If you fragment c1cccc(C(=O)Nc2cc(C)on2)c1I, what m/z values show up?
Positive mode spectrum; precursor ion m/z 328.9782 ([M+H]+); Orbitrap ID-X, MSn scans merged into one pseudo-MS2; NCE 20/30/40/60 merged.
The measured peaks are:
# above 30% of base peak
76.0306 [C6H4+] / 94.0408 / 230.9301 [C7H4IO+]
# 5-30%
50.0151 / 66.0463 / 104.0254 [C7H4O+] / 202.9351 [C6H4I+] / 328.9783 [C11H10IN2O2+]
# below 5%
220.9452 / 286.9680 [C9H8IN2O+] / 310.9677 [C11H8IN2O+]
